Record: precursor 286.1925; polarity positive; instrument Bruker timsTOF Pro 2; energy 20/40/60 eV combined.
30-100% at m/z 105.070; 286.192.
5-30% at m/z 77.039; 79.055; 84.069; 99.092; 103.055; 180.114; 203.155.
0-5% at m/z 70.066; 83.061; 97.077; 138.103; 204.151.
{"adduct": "[M+H]+", "neutral_mass": "285.1841", "precursor_ion": "C17H24N3O+", "formula": "C17H23N3O", "rdbe": "8", "smiles": "Cc1cc(CN2CCN(Cc3ccccc3C)CC2)no1"}
